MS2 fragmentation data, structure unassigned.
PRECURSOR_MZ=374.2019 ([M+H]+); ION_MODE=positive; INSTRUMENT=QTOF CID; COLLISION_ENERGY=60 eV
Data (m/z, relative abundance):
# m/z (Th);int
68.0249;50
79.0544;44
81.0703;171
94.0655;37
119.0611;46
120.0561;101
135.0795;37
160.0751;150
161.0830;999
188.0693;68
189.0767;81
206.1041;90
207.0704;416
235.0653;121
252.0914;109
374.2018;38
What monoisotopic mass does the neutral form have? 373.1936. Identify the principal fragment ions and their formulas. 252.0914 C10H14N5OS+; 235.0653 C10H11N4OS+; 207.0704 C9H11N4S+; 161.0830 C8H9N4+; 81.0703 C6H9+. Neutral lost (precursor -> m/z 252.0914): C9H14. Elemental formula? C19H27N5OS. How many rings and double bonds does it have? 9. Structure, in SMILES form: CSc1nc2nc(C)c(CC(=O)NC(C)C3CC4CCC3C4)c(C)n2n1.
